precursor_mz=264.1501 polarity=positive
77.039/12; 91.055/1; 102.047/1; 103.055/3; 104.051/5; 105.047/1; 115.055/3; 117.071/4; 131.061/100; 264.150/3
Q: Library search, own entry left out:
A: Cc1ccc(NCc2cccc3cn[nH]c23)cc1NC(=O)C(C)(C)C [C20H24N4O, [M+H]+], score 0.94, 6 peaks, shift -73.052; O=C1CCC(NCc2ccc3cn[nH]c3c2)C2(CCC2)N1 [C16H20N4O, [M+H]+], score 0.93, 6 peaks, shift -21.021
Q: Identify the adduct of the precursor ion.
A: [M+H]+
Q: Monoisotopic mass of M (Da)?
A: 263.1422
Q: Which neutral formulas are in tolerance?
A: C14H18FN3O (-2.2 ppm), C17H17N3 (+2.2 ppm), C9H18F5N3 (+2.8 ppm), C7H15F2N9 (+3.7 ppm), C13H23ClFNO (-9.1 ppm); 9 CHNOPSFCl formulas within 10 ppm
Q: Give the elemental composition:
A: C17H17N3
Q: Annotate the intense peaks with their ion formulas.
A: 131.061 C8H7N2+; 117.071 C9H9+; 103.055 C8H7+; 77.039 C6H5+
Q: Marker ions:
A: 77.039 = phenyl
Q: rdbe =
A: 11
Q: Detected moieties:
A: secondary amine, benzene ring, pyrazole
Q: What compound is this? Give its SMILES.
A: c12cccc(CNCC3Cc4ccccc43)c1[nH]nc2
Q: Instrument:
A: Bruker timsTOF Pro 2
Q: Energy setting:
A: 20/40/60 eV combined
Q: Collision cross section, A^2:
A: 161.9
